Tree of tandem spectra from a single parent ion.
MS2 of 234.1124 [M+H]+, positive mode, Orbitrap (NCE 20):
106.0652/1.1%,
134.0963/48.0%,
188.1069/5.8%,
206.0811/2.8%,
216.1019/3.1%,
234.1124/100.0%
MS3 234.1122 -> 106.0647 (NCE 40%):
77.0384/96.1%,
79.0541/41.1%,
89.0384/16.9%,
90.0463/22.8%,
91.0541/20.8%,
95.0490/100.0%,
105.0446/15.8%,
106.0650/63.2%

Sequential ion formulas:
C13H16NO3+ -(C6H8O3)-> C7H8N+
Q: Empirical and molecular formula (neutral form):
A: C13H15NO3
Q: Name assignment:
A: 1-(2-ethylphenyl)-5-oxopyrrolidine-3-carboxylic acid
Q: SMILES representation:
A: O=C1CC(C(=O)O)CN1c1ccccc1CC
